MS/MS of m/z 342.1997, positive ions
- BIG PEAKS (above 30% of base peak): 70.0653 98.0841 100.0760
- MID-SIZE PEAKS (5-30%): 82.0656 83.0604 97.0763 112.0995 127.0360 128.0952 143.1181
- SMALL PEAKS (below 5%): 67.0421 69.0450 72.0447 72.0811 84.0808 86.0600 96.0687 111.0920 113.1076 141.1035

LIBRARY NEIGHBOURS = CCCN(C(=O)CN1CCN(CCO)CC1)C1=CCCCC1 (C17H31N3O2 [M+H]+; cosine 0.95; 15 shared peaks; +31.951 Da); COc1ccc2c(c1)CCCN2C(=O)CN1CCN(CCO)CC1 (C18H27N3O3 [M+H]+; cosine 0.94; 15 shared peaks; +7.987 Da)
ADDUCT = [M+H]+
NEUTRAL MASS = 341.1915
CANDIDATE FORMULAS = C12H23N9O3 (+0.1 ppm), C12H31N5O2S2 (+1.5 ppm), C17H25F2N3O2 (+2.8 ppm); 30 CHNOPSFCl formulas within 10 ppm
FORMULA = C17H25F2N3O2
FRAGMENTS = 100.0760 C5H10NO+; 98.0841 C5H10N2+; 70.0653 C4H8N+
SMILES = CC(Cc1c(F)cccc1F)NC(=O)CN1CCN(CCO)CC1
NAME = N-[1-(2,6-difluorophenyl)propan-2-yl]-2-[4-(2-hydroxyethyl)piperazin-1-yl]acetamide
INSTRUMENT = Bruker timsTOF Pro 2
COLLISION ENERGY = 60 eV
CCS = 175.0
